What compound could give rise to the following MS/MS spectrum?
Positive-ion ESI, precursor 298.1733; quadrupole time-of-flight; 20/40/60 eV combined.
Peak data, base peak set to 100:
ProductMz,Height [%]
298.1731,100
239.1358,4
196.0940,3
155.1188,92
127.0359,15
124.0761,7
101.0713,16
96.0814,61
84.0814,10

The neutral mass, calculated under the [M+H]+ assumption, is 298.1733 - 1.0073 = 297.1660 Da.
Candidates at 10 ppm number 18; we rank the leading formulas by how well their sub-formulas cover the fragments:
C15H21F2N3O +2.5 ppm, 100%
C10H19N9O2 -0.5 ppm, 89%
C14H23N3O4 -9.5 ppm, 89%
Fragment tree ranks C15H21F2N3O first (+2.5 ppm, RDBE 6).
Which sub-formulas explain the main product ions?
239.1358 C13H17F2N2+, loss of C2H5NO
196.0940 C11H12F2N+, loss of C4H10N2O
155.1188 C8H15N2O+, loss of C7H7F2N
127.0359 C7H5F2+, loss of C8H17N3O
124.0761 C7H10NO+, loss of C8H12F2N2
101.0713 C4H9N2O+, loss of C11H13F2N
96.0814 C6H10N+, loss of C9H12F2N2O
84.0814 C5H10N+, loss of C10H12F2N2O; tetrahydropyridinium (piperidine type)
Here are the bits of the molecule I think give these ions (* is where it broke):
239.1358 *CN1CCC(NCc2ccc(F)cc2F)CC1
155.1188 *C1CCN(CC(=O)NC)CC1
127.0359 *Cc1ccc(F)cc1F
124.0761 *C(=O)CN1CCC(*)CC1
The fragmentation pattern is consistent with CNC(=O)CN1CCC(NCc2ccc(F)cc2F)CC1, formula C15H21F2N3O.
